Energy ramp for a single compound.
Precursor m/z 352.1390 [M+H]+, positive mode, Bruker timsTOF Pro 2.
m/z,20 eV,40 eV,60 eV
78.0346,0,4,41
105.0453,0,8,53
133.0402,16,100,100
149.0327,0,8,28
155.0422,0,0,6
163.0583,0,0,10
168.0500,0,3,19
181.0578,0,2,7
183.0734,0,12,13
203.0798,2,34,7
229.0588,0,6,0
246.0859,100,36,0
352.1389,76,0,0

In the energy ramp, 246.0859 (C10H11F3N3O+) starts as the base peak and 133.0402 (C7H5N2O+) ends as it.
Assign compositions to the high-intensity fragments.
246.0859 C10H11F3N3O+; 203.0798 C9H10F3N2+; 149.0327 C5H4F3N2+; 133.0402 C7H5N2O+
Which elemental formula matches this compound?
C16H16F3N5O
Q: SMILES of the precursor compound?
Cn1cc(C#N)cc1C(=O)N1CCCC(c2ncc(C(F)(F)F)[nH]2)C1
